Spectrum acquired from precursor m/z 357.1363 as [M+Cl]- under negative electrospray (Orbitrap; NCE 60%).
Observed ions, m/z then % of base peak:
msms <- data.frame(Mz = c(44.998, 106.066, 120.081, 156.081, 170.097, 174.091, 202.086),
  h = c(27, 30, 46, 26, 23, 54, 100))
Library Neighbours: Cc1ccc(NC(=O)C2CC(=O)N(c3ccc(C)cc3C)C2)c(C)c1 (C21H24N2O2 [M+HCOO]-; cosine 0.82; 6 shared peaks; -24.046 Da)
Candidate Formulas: C15H23ClN6 (-1.2 ppm), C12H26N4O4S (-1.8 ppm), C17H26ClF3 (-1.9 ppm), C14H27ClN2O4 (+3.0 ppm), C20H22N2O2 (-3.8 ppm); 15 CHNOPSFCl formulas within 5 ppm
Formula: C20H22N2O2
Smiles: Cc1cccc(C)c1NC(=O)C1CC(=O)N(Cc2ccccc2)C1
Name: 1-benzyl-N-(2,6-dimethylphenyl)-5-oxopyrrolidine-3-carboxamide
